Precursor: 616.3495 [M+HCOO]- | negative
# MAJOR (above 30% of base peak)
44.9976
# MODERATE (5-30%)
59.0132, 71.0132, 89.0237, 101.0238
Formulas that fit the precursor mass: C33H49NO7 (+0.7 ppm), C25H55FN5O2PS2 (-1.0 ppm), C25H52F2N5O3PS (+2.9 ppm), C29H51ClFN5OS (+4.6 ppm); 81 CHNOPSFCl formulas within 5 ppm
Deduce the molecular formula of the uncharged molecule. C33H49NO7
What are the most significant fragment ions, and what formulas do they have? 71.0132 C3H3O2-, 59.0132 C2H3O2-, 44.9976 CHO2-
Proposed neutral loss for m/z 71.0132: C31H47NO7
Fingerprint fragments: 59.0132 = acetate or sugar cross-ring ion
Superclass/class: Benzenoids > Fluorenes
Compound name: Veratrosine
Resolved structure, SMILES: Cc1c(C(C)C2NCC(C)CC2O)ccc2c1CC1C2CC=C2CC(OC3OC(CO)C(O)C(O)C3O)CCC21C
MS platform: Orbitrap ID-X
Which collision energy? NCE 30
